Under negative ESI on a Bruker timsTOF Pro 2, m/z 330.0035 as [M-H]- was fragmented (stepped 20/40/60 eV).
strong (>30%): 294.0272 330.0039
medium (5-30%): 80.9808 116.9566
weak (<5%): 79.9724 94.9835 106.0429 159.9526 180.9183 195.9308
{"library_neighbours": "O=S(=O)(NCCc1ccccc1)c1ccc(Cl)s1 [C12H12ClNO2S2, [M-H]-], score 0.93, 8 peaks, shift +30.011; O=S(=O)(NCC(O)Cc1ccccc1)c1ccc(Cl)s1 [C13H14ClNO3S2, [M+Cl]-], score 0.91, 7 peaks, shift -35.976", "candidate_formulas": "C13H14ClNO3S2 (+1.2 ppm), C10H6FN3O9 (+5.9 ppm), C14H4F3N5S (-9.6 ppm), C12H7F2NO8 (-9.7 ppm); 94 CHNOPSFCl formulas within 10 ppm", "formula": "C13H14ClNO3S2", "name": "5-chloro-N-[2-(2-methoxyphenyl)ethyl]thiophene-2-sulfonamide", "smiles": "COc1ccccc1CCNS(=O)(=O)c1ccc(Cl)s1"}
